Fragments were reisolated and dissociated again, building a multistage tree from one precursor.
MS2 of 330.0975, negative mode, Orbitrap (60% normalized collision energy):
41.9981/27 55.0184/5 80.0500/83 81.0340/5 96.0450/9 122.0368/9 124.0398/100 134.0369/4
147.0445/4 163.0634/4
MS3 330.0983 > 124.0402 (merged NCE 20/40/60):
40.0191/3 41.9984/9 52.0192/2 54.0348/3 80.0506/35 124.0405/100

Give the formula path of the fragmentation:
C17H16NO6- -(C11H10O4)-> C6H6NO2-
Adduct	[M-H]-
Formula	C17H17NO6
Smiles	c1(C(=O)O)oc(C(=O)NC2COc3c(cccc3OC)C2)cc1C
